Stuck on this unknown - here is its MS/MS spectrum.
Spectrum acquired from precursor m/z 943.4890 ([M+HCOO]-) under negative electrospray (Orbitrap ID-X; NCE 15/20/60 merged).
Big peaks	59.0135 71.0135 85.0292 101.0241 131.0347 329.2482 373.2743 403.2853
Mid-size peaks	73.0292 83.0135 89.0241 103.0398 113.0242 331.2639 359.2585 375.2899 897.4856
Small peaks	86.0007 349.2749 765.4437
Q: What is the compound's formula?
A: C46H74O17
Q: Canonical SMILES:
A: CC(C)=CC1CC(O)(C2CCC3(C)C2CCC2C4(C=O)CCC(OC5OCC(O)C(OC6OCC(O)C(O)C6O)C5OC5OC(C)C(O)C(O)C5O)C(C)(C)C4CCC23C)C(O)O1
Q: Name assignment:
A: Gypenoside A
